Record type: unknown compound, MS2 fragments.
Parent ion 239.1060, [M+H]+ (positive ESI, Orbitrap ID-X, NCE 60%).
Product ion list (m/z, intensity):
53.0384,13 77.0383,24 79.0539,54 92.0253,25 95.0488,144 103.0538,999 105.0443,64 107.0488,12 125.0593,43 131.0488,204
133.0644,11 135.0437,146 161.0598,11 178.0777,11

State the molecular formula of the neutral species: C16H14O2
What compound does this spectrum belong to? 4'-Methoxychalcone
In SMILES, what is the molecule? COc1ccc(C(=O)C=Cc2ccccc2)cc1
